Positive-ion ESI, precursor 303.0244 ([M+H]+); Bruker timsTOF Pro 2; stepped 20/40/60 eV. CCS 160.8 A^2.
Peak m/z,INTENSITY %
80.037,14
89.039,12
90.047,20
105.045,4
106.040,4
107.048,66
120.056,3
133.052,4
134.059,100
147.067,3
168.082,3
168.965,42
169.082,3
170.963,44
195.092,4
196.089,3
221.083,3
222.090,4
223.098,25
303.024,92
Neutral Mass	302.0167
Precursor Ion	C13H12BrN4+
Fragments	223.098 C13H11N4+, 222.090 C13H10N4+, 168.965 C7H6Br+, 134.059 C6H6N4+, 133.052 C6H5N4+, 90.047 C7H6+, 89.039 C7H5+
Neutral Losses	BrH (hydrogen bromide) to 223.098
Formula	C13H11BrN4
Rdbe	10
Groups	benzene ring, pyridine, pyrazole, aryl bromide
Smiles	Brc1ccccc1CNc1cnc2[nH]ncc2c1
Name	N-[(2-bromophenyl)methyl]-1H-pyrazolo[3,4-b]pyridin-5-amine
